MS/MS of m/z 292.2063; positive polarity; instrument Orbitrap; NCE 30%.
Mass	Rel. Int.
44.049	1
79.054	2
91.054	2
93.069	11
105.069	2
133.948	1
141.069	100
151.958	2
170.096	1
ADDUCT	[M+H]+
FORMULA	C21H25N
FRAGMENTS	141.069 C11H9+; 93.069 C7H9+
NAME	terbinafine
SMILES	CN(CC=CC#CC(C)(C)C)Cc1cccc2ccccc12
